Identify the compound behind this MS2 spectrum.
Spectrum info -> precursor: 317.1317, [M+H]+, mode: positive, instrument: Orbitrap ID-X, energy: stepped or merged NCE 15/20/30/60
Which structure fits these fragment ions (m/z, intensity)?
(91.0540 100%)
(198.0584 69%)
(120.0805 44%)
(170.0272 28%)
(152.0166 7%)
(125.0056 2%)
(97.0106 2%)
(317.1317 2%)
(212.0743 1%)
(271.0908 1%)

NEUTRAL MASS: 316.1245
PRECURSOR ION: C17H21N2O2S+
FRAGMENTS: 198.0584 C9H12NO2S+, 170.0272 C7H8NO2S+, 152.0166 C7H6NOS+, 120.0805 C8H10N+, 91.0540 C7H7+
DIAGNOSTIC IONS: 91.0540 = benzyl/tropylium
FORMULA: C17H20N2O2S
RDBE: 9
CLASS: Thienopyridines
GROUPS: ester; tertiary amine; benzene ring; thiophene
NAME: Tinoridine
SMILES: CCOC(=O)c1c(N)sc2c1CCN(Cc1ccccc1)C2
